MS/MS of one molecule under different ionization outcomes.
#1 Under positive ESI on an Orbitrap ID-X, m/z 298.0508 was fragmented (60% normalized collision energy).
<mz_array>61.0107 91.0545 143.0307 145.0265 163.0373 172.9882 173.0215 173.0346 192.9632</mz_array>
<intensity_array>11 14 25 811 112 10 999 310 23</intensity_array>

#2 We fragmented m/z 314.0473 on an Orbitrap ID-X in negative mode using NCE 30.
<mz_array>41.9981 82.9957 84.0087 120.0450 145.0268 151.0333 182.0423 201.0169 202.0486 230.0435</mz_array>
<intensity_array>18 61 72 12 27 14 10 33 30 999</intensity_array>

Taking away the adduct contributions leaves 315.0541 from 298.0508 as [M+H-H2O]+; 315.0546 from 314.0473 as [M-H]-.
Which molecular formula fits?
C14H12F3NO2S
Annotate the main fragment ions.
from the [M+H-H2O]+ precursor, 173.0215 C8H4F3O+, 145.0265 C7H4F3+
2D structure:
O=C(NCC(O)c1cccs1)c1cccc(C(F)(F)F)c1
